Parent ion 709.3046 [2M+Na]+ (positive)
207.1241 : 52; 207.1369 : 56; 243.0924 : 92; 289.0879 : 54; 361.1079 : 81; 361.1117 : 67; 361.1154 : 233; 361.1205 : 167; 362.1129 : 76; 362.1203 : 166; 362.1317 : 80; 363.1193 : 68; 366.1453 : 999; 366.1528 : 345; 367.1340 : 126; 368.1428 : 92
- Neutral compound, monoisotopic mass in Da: 343.1566
- Give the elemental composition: C15H25N3O4S
- Best-matching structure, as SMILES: CCOC(=O)C1CCC(C)N(S(=O)(=O)c2cnn(CC)c2)C1C
- What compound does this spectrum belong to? rac-ethyl (2R,3R,6S)-1-[(1-ethyl-1H-pyrazol-4-yl)sulfonyl]-2,6-dimethylpiperidine-3-carboxylate
- Instrument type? Bruker timsTOF Pro 2
- CE: 60 eV
- Collision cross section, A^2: 263.5
